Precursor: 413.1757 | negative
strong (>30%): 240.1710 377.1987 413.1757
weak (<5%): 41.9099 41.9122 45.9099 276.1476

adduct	[M+Cl]-
formula	C19H27FN4O3
fragments	377.1987 C19H26FN4O3-; 240.1710 C12H22N3O2-
smiles	CC(C)C(=O)NCCNC(=O)C1CCCN(C(=O)Nc2ccccc2F)C1
instrument	Orbitrap ID-X
collision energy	NCE 15%
